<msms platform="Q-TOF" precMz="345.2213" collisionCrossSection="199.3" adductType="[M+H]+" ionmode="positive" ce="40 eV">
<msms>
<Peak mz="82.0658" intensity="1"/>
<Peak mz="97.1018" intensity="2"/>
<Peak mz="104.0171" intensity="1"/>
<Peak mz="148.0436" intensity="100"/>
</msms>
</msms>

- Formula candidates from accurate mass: C25H28O (0.0 ppm), C17H32N2O3S (+1.9 ppm), C22H29FO2 (-3.3 ppm), C18H25FN6 (+4.5 ppm), C13H28N8OS (+9.7 ppm); 26 CHNOPSFCl formulas within 10 ppm
- Formula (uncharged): C17H32N2O3S
- Parent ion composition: C17H33N2O3S+
- Anyone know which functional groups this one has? amide, sulfone, tertiary amine
- Structure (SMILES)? CC(C)(C)C1CCCC(NC(=O)CN2CCS(=O)(=O)CC2)CC1
